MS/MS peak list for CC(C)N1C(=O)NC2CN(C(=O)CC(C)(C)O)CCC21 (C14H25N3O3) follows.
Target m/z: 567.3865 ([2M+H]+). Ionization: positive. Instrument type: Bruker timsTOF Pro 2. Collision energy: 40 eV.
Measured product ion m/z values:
266.187 (999, C14H24N3O2+), 184.144 (207, C9H18N3O+), 284.197 (191, C14H26N3O3+), 210.125 (65, C10H16N3O2+), 168.077 (46, C7H10N3O2+)
